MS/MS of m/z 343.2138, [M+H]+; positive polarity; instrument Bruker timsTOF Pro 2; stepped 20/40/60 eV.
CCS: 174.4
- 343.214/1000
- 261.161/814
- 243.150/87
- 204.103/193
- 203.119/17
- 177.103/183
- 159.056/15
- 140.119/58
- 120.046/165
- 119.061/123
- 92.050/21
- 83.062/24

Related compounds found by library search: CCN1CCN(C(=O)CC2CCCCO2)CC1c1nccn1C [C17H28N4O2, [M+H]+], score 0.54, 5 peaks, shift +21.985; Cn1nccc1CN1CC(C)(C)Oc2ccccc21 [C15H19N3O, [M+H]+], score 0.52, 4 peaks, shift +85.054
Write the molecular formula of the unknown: C19H26N4O2
Which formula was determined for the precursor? C19H27N4O2+
Identify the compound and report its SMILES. Cc1nccn1CCCNC(=O)c1ccccc1NC(=O)C(C)(C)C
Name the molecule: 2-(2,2-dimethylpropanamido)-N-[3-(2-methyl-1H-imidazol-1-yl)propyl]benzamide
